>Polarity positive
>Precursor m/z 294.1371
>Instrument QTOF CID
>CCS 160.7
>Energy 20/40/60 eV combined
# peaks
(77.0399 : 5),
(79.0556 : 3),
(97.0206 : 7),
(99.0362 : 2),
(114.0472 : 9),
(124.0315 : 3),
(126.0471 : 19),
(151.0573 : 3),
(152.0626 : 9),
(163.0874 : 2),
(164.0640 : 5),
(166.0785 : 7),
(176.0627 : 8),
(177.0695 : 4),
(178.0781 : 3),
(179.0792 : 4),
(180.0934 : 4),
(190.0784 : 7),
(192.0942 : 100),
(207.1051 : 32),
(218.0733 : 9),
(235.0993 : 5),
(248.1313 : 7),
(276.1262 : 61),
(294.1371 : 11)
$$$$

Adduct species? [M+H]+
Monoisotopic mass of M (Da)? 293.1288
Any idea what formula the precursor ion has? C13H17FN5O2+
Peak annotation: 276.1262 C13H15FN5O+; 192.0942 C10H11FN3+; 176.0627 C9H7FN3+; 166.0785 C8H9FN3+; 152.0626 C7H7FN3+; 126.0471 C5H5FN3+; 114.0472 C4H5FN3+; 97.0206 C4H2FN2+
Annotation, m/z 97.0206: C4H2FN2+
What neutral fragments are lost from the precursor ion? H2O (water) to 276.1262
Deduce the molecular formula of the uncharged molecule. C13H16FN5O2
In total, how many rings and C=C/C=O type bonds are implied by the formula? 8
Moieties: alcohol; aniline nitrogen; piperidine; pyrimidine; aryl fluoride
Identify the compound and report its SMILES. C(c1nc(C)no1)C1(O)CCCN(c2ncc(F)cn2)C1
